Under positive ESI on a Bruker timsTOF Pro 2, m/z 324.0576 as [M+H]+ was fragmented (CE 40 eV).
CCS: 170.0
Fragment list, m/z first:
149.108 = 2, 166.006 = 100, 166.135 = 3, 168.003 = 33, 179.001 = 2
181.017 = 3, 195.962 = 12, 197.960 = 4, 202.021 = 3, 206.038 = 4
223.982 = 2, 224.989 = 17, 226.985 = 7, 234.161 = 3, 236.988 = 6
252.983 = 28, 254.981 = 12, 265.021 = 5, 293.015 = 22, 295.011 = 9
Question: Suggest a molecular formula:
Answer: C14H14ClN3O2S
Question: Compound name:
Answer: 2-{[6-chloro-4-oxo-3-(prop-2-en-1-yl)-3,4-dihydroquinazolin-2-yl]sulfanyl}-N-methylacetamide
Question: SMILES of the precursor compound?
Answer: N(C)C(=O)CSc1nc2ccc(Cl)cc2c(=O)n1CC=C
